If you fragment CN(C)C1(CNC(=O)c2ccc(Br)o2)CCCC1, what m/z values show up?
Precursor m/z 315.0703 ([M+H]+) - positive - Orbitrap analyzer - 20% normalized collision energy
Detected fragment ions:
46.065; 29.0 C2H8N+ / 81.070; 2.8 C6H9+ / 172.924; 3.9 C5H2BrO2+ / 189.950; 5.6 C5H5BrNO2+ / 201.950; 13.5 C6H5BrNO2+ / 270.013; 100.0 C11H13BrNO2+ / 315.071; 65.3 C13H20BrN2O2+
